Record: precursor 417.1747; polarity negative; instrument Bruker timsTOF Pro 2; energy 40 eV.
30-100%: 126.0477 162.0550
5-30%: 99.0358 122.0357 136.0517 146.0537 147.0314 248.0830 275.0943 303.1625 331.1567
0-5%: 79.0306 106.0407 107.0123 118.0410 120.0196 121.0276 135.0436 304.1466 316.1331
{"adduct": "[M+HCOO]-", "formula": "C20H22F2N4O", "rdbe": "11", "groups": "urea; benzene ring; pyrazole", "smiles": "Cn1ncc(NC(=O)NCC(C)(C)c2ccc3ccccc3c2)c1C(F)F"}
